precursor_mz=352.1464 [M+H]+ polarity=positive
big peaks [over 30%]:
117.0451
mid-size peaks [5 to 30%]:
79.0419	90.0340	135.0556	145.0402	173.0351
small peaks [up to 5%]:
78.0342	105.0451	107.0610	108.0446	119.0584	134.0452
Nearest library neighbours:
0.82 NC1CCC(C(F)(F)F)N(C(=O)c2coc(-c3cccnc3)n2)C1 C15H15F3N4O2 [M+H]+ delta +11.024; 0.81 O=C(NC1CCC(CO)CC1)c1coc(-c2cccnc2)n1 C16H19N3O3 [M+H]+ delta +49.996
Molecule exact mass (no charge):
351.1383
Candidate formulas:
C20H18FN3O2 (+2.3 ppm), C8H24F2N7O2PS (-7.6 ppm), C14H23ClFN3O4 (+8.6 ppm); 69 CHNOPSFCl formulas within 10 ppm
What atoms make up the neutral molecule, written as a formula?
C20H18FN3O2
Formula, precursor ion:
C20H19FN3O2+
Major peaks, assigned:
173.0351 C9H5N2O2+, 145.0402 C8H5N2O+, 117.0451 C7H5N2+, 90.0340 C6H4N+, 79.0419 C5H5N+
Substructures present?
amide; benzene ring; pyridine; aryl fluoride
SMILES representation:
O=C(c1coc(-c2cccnc2)n1)N(c1ccc(F)cc1)C1CCCC1
Which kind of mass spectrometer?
Bruker timsTOF Pro 2
CE:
60 eV
Collision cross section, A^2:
184.3
